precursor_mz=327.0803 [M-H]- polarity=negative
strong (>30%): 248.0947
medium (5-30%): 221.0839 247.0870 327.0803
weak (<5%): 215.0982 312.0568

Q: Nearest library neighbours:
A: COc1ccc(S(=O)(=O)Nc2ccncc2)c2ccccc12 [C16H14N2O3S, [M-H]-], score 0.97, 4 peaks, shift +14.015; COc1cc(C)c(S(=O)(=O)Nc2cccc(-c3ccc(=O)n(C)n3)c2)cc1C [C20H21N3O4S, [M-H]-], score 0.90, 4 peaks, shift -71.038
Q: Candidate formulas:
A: C17H16N2O3S (-1.8 ppm), C9H18ClFN6O2S (-2.7 ppm), C10H22ClN4O2PS (-4.2 ppm), C8H15F2N6O4P (+4.7 ppm); 42 CHNOPSFCl formulas within 5 ppm
Q: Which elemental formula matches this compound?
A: C17H16N2O3S
Q: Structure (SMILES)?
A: c1cccn1-c1ccc(NS(=O)(=O)c2ccc(OC)cc2)cc1
Q: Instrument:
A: Orbitrap ID-X
Q: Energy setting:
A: NCE 45
